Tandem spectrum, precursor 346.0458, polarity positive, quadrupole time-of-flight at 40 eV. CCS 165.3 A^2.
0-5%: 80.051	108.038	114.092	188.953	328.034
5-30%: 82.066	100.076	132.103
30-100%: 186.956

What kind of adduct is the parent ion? [M+H]+. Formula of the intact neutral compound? C14H17BrFNO3. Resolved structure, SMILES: O(C)C1CC(CO)N(C(=O)Cc2ccc(F)cc2Br)C1. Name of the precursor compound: 2-(2-bromo-4-fluorophenyl)-1-[(2S,4R)-2-(hydroxymethyl)-4-methoxypyrrolidin-1-yl]ethan-1-one.
